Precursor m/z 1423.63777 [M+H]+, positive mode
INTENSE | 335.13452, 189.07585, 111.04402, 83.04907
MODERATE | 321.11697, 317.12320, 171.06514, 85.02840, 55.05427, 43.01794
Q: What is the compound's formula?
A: C66H102O33
Q: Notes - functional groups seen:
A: carboxylic acid; ester; aldehyde; alcohol; glycoside
Q: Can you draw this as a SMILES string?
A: CC(=O)OC1C(C)OC(OC(=O)C23CCC(C)(C)CC2C2=CCC4C5(C)CCC(OC6OC(C(=O)O)C(O)C(O)C6OC6OC(CO)C(O)C(O)C6O)C(C)(C=O)C5CCC4(C)C2(C)CC3O)C(OC2OC(C)C(OC3OCC(O)C(O)C3O)C(O)C2O)C1OC1OC(CO)C(O)C1O
Q: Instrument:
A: Orbitrap ID-X, MSn scans merged into one pseudo-MS2
Q: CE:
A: stepped or merged NCE 15/20/40/60
